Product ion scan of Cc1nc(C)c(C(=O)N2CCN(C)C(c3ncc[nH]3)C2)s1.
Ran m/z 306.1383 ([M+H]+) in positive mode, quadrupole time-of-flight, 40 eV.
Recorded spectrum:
S [>30%]: [140.0168 [C6H6NOS+]]
M [5-30%]: [69.0446 [C3H5N2+], 97.0763 [C5H9N2+], 98.0842 [C5H10N2+], 112.0217 [C5H6NS+], 164.0943, 197.0746 [C9H13N2OS+], 238.1011 [C11H16N3OS+]]
W [<5%]: [70.9949]
